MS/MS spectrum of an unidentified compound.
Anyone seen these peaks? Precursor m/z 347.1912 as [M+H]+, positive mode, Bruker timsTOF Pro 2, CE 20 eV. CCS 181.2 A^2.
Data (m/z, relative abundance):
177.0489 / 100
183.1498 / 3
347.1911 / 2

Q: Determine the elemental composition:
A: C18H26N4OS
Q: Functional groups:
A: amide, tertiary amine, piperidine, imidazole, thiazole
Q: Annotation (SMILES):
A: CC(C)C(=O)NC1CCCN(Cc2c(C3CC3)nc3sccn23)C1
